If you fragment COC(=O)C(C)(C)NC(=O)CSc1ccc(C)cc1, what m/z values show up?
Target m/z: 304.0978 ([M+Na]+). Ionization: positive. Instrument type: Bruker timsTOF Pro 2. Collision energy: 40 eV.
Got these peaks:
strong (>30%): 91.054
medium (5-30%): 86.060 119.086
weak (<5%): 98.061 105.072 111.042 112.022 139.107 140.016 140.024 195.108
